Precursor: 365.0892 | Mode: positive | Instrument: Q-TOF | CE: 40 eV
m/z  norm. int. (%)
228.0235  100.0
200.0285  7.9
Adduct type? [M+H]+
Formula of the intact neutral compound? C16H14F2N4O2S
What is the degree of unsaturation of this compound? 11
Candidate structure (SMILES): O1CCN(C(=O)c2cnn3c(-c4cccs4)ccnc23)CC(F)(F)C1
